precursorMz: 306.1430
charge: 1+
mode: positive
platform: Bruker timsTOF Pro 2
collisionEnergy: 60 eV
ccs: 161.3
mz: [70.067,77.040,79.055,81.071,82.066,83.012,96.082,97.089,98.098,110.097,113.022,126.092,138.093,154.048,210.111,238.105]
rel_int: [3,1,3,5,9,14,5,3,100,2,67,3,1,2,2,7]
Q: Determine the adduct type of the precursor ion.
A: [M+H]+
Q: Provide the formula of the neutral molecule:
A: C13H18F3N3O2
Q: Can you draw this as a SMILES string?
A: O=C(COCC(F)(F)F)N1CCCCC1Cn1cccn1
